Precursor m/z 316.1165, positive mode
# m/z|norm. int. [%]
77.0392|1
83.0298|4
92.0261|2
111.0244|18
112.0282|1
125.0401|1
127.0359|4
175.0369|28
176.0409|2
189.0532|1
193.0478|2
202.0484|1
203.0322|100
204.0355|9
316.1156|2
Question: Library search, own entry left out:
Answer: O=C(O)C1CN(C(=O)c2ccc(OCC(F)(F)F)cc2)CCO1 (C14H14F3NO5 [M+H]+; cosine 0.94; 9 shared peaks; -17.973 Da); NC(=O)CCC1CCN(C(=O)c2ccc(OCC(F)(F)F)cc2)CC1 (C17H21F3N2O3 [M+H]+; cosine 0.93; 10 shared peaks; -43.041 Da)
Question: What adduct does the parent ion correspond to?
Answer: [M+H]+
Question: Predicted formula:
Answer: C15H16F3NO3
Question: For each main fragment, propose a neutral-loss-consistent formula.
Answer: 203.0322 C9H6F3O2+; 175.0369 C8H6F3O+; 127.0359 C7H5F2+; 83.0298 C2H5F2O+
Question: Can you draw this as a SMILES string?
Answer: O=C(c1cccc(OCC(F)(F)F)c1)N1CC2(CCOC2)C1
Question: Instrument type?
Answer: Bruker timsTOF Pro 2
Question: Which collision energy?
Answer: 40 eV
Question: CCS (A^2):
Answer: 173.1
